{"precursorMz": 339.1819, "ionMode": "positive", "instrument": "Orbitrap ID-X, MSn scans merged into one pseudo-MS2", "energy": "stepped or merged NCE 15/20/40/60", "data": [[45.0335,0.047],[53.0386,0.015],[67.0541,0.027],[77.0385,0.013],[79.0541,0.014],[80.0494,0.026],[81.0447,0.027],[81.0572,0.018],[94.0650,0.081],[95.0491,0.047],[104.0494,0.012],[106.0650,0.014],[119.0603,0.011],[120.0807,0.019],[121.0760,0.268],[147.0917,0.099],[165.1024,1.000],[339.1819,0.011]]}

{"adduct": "[M+H]+", "formula": "C19H22N4O2", "fragments": "165.1024 C9H13N2O+, 147.0917 C9H11N2+, 121.0760 C7H9N2+, 45.0335 C2H5O+", "groups": "amide; alcohol; benzene ring; indole; pyrazole", "smiles": "Cc1ccc2[nH]c(C(=O)NC3CCCc4c3cnn4CCO)cc2c1"}
